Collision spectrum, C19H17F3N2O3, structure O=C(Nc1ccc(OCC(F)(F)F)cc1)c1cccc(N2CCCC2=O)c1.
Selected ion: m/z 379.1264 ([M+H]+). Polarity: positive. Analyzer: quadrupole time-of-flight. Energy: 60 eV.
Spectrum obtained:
big peaks (>30%): 160.0761 [C10H10NO+]. mid-size peaks (5-30%): 104.0499 [C7H6N+], 115.0546 [C9H7+], 117.0576 [C8H7N+], 132.0448 [C8H6NO+], 132.0813 [C9H10N+], 188.0710 [C11H10NO2+], 190.0476 [C8H7F3NO+].
CCS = 193.8
